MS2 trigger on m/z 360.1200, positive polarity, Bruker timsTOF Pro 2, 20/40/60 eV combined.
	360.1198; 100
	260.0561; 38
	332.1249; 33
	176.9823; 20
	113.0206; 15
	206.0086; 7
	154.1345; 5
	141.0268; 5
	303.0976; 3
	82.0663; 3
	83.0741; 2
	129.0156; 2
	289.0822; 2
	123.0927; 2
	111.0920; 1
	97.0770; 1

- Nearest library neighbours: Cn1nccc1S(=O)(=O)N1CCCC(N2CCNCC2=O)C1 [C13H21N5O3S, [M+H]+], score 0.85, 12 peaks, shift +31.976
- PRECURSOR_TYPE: [M+H]+
- Formulas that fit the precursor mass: C14H18FN3O7 (-0.4 ppm), C15H19F2N3O3S (+3.4 ppm), C18H18FN3O2S (+6.5 ppm), C10H22FN5O4S2 (+8.4 ppm); 88 CHNOPSFCl formulas within 10 ppm
- What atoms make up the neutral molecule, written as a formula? C15H19F2N3O3S
- Precursor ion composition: C15H20F2N3O3S+
- Proposed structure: O=S(=O)(c1cc(F)ccc1F)N1CCCC(N2CCNCC2=O)C1
- Identified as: 1-[1-(2,5-difluorobenzenesulfonyl)piperidin-3-yl]piperazin-2-one
